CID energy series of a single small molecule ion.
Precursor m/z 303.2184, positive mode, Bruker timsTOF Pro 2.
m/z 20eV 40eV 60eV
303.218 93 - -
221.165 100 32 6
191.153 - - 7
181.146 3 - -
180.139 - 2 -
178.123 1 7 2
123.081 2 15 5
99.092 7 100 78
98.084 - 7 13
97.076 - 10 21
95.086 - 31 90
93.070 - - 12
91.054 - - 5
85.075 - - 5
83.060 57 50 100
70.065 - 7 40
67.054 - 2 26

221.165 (C13H21N2O+) dominates at low energy and 83.060 (C4H7N2+) at high energy.
1. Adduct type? [M+H]+
2. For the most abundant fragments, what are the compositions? 221.165 C13H21N2O+; 123.081 C8H11O+; 99.092 C5H11N2+; 98.084 C5H10N2+; 97.076 C5H9N2+; 95.086 C7H11+; 93.070 C7H9+; 83.060 C4H7N2+
3. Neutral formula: C17H26N4O
4. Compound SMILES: CN1CCN(C(=O)CC2=CCCCC2)CC1c1nccn1C
